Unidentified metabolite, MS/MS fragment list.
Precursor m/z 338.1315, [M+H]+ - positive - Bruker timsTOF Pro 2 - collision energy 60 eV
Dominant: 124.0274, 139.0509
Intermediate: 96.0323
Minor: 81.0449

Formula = C16H17F2N3O3
Smiles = COc1cc(C(=O)N2CC(O)CC2c2ccc(F)c(F)c2)nn1C
Name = 5-(3,4-difluorophenyl)-1-(5-methoxy-1-methyl-1H-pyrazole-3-carbonyl)pyrrolidin-3-ol
